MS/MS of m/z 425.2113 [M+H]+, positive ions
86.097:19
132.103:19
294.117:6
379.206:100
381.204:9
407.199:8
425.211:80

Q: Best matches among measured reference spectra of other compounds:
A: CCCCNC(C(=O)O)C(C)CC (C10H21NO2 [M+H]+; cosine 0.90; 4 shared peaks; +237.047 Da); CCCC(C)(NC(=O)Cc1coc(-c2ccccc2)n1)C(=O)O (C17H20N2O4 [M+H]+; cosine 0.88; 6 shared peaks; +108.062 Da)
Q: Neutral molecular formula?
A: C21H32N2O5S
Q: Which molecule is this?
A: 2-{3-[4-(azepane-1-sulfonyl)phenyl]propanamido}-4-methylpentanoic acid
Q: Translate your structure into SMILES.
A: CC(C)CC(NC(=O)CCc1ccc(S(=O)(=O)N2CCCCCC2)cc1)C(=O)O
Q: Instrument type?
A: Bruker timsTOF Pro 2
Q: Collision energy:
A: 20 eV
Q: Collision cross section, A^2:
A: 194.5
